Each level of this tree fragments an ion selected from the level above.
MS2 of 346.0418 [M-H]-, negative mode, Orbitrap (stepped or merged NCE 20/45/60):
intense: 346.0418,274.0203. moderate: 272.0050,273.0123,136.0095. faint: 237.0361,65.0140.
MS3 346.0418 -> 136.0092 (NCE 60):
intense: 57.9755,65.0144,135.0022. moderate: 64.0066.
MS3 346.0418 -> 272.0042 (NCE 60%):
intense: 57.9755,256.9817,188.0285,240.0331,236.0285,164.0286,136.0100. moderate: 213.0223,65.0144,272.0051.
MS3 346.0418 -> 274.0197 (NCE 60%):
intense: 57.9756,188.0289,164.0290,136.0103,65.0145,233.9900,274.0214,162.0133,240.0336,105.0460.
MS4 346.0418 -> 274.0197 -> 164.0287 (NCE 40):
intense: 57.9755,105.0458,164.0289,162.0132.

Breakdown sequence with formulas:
C16H13ClN3O2S- -(C3H6O2)-> C13H7ClN3S-
C16H13ClN3O2S- -(C3H4O2)-> C13H9ClN3S- -(C6H3Cl)-> C7H6N3S-
Q: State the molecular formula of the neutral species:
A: C16H14ClN3O2S
Q: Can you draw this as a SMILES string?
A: CCOC(=O)c1sc2ncnc(Nc3ccc(Cl)cc3)c2c1C
